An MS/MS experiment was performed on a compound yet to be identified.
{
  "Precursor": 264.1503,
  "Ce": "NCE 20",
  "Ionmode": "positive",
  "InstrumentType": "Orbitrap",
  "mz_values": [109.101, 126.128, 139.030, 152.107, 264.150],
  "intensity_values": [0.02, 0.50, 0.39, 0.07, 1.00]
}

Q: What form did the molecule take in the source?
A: [M+H]+
Q: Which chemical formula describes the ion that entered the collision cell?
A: C14H19FN3O+
Q: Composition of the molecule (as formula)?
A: C14H18FN3O
Q: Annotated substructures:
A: urea, pyridine, piperidine, aryl fluoride
Q: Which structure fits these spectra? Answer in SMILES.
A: O=C(Nc1ccc(F)nc1)N1CC2CCCC(C2)C1
